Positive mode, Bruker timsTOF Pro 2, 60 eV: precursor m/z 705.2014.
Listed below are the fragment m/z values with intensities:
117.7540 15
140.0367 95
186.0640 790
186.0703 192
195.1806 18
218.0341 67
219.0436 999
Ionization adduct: [2M+Na]+. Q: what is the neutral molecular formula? C15H15N7OS. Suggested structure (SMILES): Cn1cc(N2CCC(Sc3nnnn3-c3ccccc3)C2=O)cn1.
